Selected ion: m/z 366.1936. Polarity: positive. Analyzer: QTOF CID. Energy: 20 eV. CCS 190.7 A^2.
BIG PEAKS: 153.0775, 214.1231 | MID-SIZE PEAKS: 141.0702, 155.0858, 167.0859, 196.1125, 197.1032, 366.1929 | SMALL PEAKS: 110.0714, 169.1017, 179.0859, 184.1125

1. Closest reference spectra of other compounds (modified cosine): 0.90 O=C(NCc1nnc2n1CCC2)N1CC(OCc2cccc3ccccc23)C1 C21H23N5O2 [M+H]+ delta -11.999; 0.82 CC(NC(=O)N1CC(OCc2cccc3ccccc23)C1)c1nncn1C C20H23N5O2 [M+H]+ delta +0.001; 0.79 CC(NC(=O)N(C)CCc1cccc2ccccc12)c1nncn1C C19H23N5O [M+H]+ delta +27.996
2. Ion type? [M+H]+
3. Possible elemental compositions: C20H23N5O2 (+3.1 ppm), C12H24F5N5O2 (+3.6 ppm), C17H24F5N3 (-7.4 ppm); 40 CHNOPSFCl formulas within 10 ppm
4. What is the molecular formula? C20H23N5O2
5. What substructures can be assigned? urea, benzene ring
6. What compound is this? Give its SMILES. CCn1cnnc1CNC(=O)N1CC(OCc2cccc3ccccc23)C1
